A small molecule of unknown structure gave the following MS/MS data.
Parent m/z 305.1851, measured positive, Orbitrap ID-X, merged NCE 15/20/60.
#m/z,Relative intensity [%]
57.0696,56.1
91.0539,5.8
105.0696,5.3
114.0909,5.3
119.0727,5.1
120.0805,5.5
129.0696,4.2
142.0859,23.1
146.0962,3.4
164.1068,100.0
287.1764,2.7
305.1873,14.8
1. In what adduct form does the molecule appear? [M+H]+
2. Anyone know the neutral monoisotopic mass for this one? 304.1787
3. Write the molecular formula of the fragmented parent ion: C17H25N2O3+
4. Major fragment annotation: 164.1068 C10H14NO+; 142.0859 C7H12NO2+; 120.0805 C8H10N+; 119.0727 C8H9N+; 114.0909 C6H12NO+; 105.0696 C8H9+; 91.0539 C7H7+; 57.0696 C4H9+
5. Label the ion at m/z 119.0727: C8H9N+
6. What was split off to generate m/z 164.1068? C7H11NO2
7. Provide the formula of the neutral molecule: C17H24N2O3
8. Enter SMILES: CC(C)(C)C(=O)NCC(=O)N1CCOC(c2ccccc2)C1
